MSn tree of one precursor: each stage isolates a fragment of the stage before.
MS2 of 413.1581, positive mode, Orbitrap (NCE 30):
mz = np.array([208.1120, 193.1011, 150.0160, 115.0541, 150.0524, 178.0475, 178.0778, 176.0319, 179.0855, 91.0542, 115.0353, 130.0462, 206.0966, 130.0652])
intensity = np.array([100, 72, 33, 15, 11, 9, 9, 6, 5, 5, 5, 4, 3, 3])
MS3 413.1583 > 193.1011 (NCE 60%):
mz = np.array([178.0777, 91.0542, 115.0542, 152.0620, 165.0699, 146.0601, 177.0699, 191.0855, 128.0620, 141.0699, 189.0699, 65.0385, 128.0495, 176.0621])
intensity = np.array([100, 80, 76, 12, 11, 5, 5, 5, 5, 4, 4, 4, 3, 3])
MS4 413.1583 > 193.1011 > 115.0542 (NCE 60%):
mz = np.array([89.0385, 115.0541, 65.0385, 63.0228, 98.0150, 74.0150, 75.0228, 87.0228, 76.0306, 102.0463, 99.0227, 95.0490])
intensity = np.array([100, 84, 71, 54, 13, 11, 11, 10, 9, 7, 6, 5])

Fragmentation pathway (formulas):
C22H20F3N4O+ -(C7H7F3N4O)-> C15H13+ -(C6H6)-> C9H7+
1. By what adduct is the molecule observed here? [M+H]+
2. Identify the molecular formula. C22H19F3N4O
3. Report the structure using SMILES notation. O=C(c1nnn(C2CC2)c1C(F)(F)F)N1Cc2ccccc2C(c2ccccc2)C1
